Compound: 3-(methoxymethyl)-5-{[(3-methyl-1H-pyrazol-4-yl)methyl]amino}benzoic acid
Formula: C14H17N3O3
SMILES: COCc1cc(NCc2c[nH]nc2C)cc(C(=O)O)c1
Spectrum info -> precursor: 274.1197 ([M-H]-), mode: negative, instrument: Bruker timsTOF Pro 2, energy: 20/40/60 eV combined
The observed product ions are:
strong (>30%): 180.067 136.077
medium (5-30%): 106.066 274.120 105.058
weak (<5%): 103.043 120.045
CCS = 173.9
